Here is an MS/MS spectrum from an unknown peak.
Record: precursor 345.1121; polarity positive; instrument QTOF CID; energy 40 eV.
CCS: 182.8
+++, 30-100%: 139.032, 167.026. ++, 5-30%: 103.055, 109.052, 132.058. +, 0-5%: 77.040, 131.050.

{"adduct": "[M+H]+", "formula": "C17H17ClN4O2", "groups": "amide; nitrile; benzene ring; pyrazole; aryl chloride", "smiles": "c12ccc(Cl)cc1C(C(=O)Nc1nn(C(C)C)cc1C#N)CCO2"}
